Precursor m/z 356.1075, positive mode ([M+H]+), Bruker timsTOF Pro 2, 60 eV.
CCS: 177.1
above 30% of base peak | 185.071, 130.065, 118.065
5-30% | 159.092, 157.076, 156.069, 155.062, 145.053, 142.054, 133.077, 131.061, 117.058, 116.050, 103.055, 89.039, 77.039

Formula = C18H17N3O3S
Smiles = Cc1c(C(=O)Nc2cccc(S(C)(=O)=O)c2)cnn1-c1ccccc1
